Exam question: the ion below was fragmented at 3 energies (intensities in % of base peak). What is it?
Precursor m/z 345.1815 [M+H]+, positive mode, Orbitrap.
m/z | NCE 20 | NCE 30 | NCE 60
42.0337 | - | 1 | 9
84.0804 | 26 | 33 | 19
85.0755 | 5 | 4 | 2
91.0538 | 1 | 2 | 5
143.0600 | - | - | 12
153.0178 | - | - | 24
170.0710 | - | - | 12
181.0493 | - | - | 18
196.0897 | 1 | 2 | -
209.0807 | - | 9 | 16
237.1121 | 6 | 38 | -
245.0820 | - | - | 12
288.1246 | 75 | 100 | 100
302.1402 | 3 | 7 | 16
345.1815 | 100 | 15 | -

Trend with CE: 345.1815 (C20H21N6+) dominant early, 288.1246 (C17H14N5+) dominant late.
Note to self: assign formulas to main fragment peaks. 302.1402 C18H16N5+, 288.1246 C17H14N5+, 245.0820 C15H9N4+, 84.0804 C5H10N+. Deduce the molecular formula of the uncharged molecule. C20H20N6. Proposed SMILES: CN1CCN(c2nc3ccccc3c3nc(-c4ccccc4)nn23)CC1.
